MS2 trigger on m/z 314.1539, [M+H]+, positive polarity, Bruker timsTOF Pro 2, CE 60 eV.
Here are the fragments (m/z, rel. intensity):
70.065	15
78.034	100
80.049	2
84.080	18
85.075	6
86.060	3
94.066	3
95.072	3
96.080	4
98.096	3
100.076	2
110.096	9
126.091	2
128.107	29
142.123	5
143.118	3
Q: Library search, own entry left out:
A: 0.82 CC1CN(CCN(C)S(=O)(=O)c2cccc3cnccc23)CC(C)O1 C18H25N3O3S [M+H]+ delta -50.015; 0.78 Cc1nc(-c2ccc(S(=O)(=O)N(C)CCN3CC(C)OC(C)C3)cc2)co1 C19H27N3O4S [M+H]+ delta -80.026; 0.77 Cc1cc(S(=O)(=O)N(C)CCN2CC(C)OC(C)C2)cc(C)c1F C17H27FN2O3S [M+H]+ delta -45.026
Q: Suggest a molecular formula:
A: C14H23N3O3S
Q: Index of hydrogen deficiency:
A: 5
Q: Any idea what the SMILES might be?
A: c1(S(=O)(=O)N(C)CCN2CC(C)OC(C)C2)cccnc1
Q: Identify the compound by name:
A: N-{2-[(2R,6S)-2,6-dimethylmorpholin-4-yl]ethyl}-N-methylpyridine-3-sulfonamide
